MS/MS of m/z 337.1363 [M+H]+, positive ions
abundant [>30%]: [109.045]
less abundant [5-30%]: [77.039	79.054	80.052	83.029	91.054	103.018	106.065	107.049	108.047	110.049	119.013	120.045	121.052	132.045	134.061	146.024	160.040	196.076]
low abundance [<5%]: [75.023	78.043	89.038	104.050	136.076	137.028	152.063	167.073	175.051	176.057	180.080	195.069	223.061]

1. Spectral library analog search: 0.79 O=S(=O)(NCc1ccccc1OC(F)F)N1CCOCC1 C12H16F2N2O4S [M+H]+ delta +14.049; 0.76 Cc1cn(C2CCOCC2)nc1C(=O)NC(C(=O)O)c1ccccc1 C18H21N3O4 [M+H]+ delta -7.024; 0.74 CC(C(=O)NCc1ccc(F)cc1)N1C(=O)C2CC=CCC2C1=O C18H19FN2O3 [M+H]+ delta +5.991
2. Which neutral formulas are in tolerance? C17H18F2N2O3 (+1.4 ppm), C21H21O2P (+3.3 ppm), C9H22F2N4O5S (+3.4 ppm), C15H18ClFN6 (+7.4 ppm), C15H26ClO4P (+9.8 ppm); 63 CHNOPSFCl formulas within 10 ppm
3. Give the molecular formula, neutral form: C17H18F2N2O3
4. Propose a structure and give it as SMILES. CNC(=O)c1ccc(OC)c(NCc2ccccc2OC(F)F)c1
5. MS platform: Bruker timsTOF Pro 2
6. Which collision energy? 60 eV
7. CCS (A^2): 171.7
